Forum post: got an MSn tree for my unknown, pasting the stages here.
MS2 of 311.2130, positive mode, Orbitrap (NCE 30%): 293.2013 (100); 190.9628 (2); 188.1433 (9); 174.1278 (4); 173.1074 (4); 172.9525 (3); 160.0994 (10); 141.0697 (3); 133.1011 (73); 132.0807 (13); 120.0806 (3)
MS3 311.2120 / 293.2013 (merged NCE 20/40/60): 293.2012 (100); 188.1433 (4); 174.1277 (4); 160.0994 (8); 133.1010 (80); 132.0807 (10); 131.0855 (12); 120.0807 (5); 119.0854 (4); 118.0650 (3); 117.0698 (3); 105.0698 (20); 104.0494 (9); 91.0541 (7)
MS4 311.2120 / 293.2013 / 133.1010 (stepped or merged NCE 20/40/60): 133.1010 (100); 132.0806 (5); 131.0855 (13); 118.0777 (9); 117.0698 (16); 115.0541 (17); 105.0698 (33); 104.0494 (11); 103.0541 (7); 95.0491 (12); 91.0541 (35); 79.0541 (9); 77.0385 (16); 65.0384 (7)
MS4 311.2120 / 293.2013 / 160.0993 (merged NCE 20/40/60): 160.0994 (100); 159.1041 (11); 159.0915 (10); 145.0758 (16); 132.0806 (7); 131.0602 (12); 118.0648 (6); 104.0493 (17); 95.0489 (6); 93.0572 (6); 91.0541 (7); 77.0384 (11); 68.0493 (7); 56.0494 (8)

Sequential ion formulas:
C20H27N2O+, minus H2O gives C20H25N2+, minus C10H12N2 gives C10H13+
C20H27N2O+, minus H2O gives C20H25N2+, minus C10H13 gives C10H12N2+
adduct	[M+H]+
formula	C20H26N2O
smiles	Cc1ccc(C(O)CN2CCN(c3ccccc3)CC2)c(C)c1
name	1-(2,4-DIMETHYLPHENYL)-2-(4-PHENYLPIPERAZIN-1-YL)ETHAN-1-OL
